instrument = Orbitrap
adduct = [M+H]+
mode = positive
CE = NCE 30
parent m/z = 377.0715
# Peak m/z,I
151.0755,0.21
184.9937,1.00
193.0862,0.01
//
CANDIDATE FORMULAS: C14H7F3N8O2 (-0.5 ppm), C18H17ClN2O3S (-1.6 ppm), C19H12F4N2S (-4.0 ppm), C8H17F4N2O8P (-4.4 ppm); 91 CHNOPSFCl formulas within 5 ppm
FORMULA: C18H17ClN2O3S
FRAGMENTS: 184.9937 C7H6ClN2S+; 151.0755 C9H11O2+
SMILES: c1c(CCC(=O)Nc2nc3ccc(Cl)cc3s2)ccc(OC)c1OC
